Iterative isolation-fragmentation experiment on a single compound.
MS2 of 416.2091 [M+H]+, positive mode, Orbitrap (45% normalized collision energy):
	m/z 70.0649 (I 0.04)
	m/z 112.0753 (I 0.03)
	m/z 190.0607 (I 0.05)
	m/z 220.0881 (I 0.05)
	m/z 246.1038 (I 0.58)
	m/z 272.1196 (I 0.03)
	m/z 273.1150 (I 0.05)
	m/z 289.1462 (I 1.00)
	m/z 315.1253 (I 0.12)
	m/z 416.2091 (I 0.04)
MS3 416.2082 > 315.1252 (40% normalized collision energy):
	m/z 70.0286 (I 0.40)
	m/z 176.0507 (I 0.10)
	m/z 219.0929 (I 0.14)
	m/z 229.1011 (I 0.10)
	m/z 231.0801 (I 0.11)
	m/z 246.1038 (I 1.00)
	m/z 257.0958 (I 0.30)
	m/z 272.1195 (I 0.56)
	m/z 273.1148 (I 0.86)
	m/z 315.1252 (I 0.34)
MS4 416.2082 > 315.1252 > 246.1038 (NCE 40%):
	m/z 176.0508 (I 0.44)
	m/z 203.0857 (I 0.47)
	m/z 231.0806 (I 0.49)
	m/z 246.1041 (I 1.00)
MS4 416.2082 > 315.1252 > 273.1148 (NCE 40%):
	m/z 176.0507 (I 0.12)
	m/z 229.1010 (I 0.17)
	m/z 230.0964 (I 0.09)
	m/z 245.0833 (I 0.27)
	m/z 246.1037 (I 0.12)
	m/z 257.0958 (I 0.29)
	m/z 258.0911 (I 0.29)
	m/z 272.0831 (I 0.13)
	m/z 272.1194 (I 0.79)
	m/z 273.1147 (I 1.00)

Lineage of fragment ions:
C21H27FN5O3+ -(C5H11NO)-> C16H16FN4O2+ -(C3H3NO)-> C13H13FN3O+
C21H27FN5O3+ -(C5H11NO)-> C16H16FN4O2+ -(C2H2O)-> C14H14FN4O+
{"formula": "C21H26FN5O3", "smiles": "COc1ccc(-c2ncnc(N3CCN(C(=O)NC4CCOCC4)CC3)c2F)cc1"}
